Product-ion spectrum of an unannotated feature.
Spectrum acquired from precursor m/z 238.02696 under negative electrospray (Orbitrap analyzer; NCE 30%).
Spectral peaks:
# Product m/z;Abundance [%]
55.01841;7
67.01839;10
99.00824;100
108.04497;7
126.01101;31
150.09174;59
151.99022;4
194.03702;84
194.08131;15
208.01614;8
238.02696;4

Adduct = [M-H]-
Neutral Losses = CO2 (carbon dioxide) to 194.03702
Formula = C11H10ClNO3
Smiles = C1C(C(=O)O)CC(=O)N1c1cccc(Cl)c1
